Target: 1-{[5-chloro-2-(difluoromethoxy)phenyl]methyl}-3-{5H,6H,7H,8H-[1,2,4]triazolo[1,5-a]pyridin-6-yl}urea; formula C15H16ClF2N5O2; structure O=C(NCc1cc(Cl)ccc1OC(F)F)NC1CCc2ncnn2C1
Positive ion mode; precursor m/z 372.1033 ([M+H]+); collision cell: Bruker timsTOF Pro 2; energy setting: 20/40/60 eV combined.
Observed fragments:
96.0564 3
122.0723 24
125.0158 2
139.0988 4
141.0112 9
143.0068 18
165.0781 48
168.0221 4
191.0080 12 C8H6ClF2O+
372.1042 100 C15H17ClF2N5O2+
CCS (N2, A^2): 175.9
